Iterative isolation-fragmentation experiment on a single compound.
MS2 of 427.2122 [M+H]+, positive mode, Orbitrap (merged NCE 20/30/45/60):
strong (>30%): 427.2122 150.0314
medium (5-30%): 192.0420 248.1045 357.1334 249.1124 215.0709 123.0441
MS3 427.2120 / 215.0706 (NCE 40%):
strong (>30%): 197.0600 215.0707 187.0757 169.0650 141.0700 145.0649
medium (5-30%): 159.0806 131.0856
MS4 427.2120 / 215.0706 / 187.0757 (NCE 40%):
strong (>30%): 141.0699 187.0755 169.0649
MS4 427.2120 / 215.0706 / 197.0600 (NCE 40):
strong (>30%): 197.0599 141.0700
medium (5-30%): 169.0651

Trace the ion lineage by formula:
C25H31O6+, minus C12H20O3 gives C13H11O3+, minus CO gives C12H11O2+
C25H31O6+, minus C12H20O3 gives C13H11O3+, minus H2O gives C13H9O2+
formula	C25H30O6
smiles	CCCCCc1cc2cc(O)cc(Oc3c(O)cc(O)cc3CCCCC)c2c(=O)o1
